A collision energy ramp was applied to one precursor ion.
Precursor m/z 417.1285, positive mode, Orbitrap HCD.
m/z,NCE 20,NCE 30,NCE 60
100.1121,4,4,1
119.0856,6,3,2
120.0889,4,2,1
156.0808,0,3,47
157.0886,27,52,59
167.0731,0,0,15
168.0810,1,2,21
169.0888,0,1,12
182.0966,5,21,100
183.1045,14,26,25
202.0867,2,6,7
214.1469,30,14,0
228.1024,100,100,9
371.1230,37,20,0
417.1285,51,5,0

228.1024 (C14H14NO2+) dominates at low energy and 182.0966 (C13H12N+) at high energy.
1. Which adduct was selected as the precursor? [M+H]+
2. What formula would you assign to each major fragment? 371.1230 C20H20FN2O2S+; 228.1024 C14H14NO2+; 214.1469 C14H18N2+; 182.0966 C13H12N+; 168.0810 C12H10N+; 157.0886 C11H11N+; 156.0808 C11H10N+
3. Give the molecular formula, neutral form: C21H21FN2O4S
4. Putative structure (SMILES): CN(C1CCc2c(CC(=O)O)c3ccccc3n2C1)S(=O)(=O)c1ccc(F)cc1
